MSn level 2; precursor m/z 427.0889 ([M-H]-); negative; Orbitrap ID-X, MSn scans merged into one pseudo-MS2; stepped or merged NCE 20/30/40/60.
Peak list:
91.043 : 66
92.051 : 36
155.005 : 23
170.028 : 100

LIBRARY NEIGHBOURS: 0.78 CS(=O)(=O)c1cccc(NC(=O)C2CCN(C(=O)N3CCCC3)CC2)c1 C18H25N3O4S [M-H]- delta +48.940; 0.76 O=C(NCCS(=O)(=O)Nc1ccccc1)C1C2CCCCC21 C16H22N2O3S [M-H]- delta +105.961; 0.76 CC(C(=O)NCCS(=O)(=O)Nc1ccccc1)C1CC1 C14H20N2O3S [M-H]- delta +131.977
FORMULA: C22H21ClN2O3S
SMILES: CS(=O)(=O)N(Cc1ccc(C(=O)NCc2ccccc2Cl)cc1)c1ccccc1
NAME: N-(2-chlorobenzyl)-4-{[(methylsulfonyl)anilino]methyl}benzamide
